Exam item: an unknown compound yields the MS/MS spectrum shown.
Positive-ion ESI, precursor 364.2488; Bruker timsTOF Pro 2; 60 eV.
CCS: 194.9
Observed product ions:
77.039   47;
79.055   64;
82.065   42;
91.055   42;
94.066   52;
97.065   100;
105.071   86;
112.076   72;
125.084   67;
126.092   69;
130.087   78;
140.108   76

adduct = [M+H]+
formula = C21H33NO4
name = 1-(4-tert-butylphenoxy)-3-{1,9-dioxa-4-azaspiro[5.5]undecan-4-yl}propan-2-ol
smiles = CC(C)(C)c1ccc(OCC(O)CN2CCOC3(CCOCC3)C2)cc1
